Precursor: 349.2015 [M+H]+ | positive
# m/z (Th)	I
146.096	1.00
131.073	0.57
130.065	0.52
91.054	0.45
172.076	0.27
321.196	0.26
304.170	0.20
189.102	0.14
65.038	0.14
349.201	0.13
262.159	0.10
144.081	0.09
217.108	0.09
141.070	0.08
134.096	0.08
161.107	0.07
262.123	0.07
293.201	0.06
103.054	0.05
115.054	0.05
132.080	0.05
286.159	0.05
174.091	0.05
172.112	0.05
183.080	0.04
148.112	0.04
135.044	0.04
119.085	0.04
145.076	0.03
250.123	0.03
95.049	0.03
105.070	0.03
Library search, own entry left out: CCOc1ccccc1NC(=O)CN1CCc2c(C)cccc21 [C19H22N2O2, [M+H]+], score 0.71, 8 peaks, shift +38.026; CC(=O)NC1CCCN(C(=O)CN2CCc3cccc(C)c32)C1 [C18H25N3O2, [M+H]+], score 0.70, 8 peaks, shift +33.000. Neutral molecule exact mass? 348.1950. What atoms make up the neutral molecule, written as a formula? C21H24N4O. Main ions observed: 146.096 C10H12N+; 131.073 C9H9N+; 130.065 C9H8N+. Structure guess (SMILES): Cc1ccc(-n2cc(C(=O)NC(C)CCc3ccccc3)nn2)cc1C. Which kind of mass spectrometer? Orbitrap ID-X, MSn scans merged into one pseudo-MS2. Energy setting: NCE 20/30/40/60 merged.
